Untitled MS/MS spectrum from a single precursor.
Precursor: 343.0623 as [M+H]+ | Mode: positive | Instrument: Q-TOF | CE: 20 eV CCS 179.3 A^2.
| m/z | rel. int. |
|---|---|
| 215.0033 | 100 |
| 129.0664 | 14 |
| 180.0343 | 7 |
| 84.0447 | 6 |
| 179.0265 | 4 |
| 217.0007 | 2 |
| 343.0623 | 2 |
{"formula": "C15H16Cl2N2O3", "smiles": "O=C1CCC(C(=O)NC2CCCOc3c2ccc(Cl)c3Cl)N1"}
